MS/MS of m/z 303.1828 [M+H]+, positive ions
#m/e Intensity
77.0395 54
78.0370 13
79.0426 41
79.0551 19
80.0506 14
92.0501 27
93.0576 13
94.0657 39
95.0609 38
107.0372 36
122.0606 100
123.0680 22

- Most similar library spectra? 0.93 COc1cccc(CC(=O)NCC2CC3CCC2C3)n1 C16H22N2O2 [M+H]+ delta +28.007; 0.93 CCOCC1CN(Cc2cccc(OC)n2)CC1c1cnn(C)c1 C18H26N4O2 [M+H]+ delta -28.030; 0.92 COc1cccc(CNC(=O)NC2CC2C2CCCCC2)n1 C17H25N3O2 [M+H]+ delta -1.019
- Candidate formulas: C9H22N10S (+1.9 ppm), C16H22N4O2 (+4.1 ppm), C11H23ClN8 (+7.0 ppm), C11H22F4N4O (+8.4 ppm), C15H26O6 (+8.6 ppm); 18 CHNOPSFCl formulas within 10 ppm
- Elemental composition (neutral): C16H22N4O2
- Which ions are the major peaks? 122.0606 C7H8NO+; 79.0426 C5H5N+; 77.0395 C6H5+
- Structure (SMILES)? COc1cccc(CN2CC(CO)C(c3cnn(C)c3)C2)n1
- MS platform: Bruker timsTOF Pro 2
- Which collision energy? 60 eV
